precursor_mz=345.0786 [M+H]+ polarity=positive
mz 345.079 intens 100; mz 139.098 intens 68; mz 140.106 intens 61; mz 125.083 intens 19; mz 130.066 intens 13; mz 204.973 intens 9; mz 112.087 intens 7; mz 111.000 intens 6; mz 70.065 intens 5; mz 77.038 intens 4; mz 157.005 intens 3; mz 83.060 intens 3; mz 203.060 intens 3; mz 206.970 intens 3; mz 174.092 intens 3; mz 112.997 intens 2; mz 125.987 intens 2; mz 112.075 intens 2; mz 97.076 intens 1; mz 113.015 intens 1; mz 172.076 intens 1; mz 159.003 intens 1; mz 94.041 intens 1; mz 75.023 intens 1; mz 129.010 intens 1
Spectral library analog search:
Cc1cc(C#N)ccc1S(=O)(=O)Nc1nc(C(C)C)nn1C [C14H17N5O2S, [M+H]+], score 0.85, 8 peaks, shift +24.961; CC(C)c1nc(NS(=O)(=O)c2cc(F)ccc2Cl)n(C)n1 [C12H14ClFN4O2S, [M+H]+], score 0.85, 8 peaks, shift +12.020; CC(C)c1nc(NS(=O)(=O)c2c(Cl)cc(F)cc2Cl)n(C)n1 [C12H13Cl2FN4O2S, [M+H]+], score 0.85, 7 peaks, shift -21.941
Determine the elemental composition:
C13H17ClN4O3S
Main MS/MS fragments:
204.973 C7H6ClO3S+; 139.098 C6H11N4+; 125.083 C5H9N4+; 112.087 C5H10N3+; 111.000 C6H4Cl+
What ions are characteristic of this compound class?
77.038 = phenyl
In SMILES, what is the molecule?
COc1cc(Cl)ccc1S(=O)(=O)Nc1nc(C(C)C)nn1C
Name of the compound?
4-chloro-2-methoxy-N-[1-methyl-3-(propan-2-yl)-1H-1,2,4-triazol-5-yl]benzene-1-sulfonamide
MS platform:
Bruker timsTOF Pro 2
Collision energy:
stepped 20/40/60 eV
CCS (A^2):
176.5
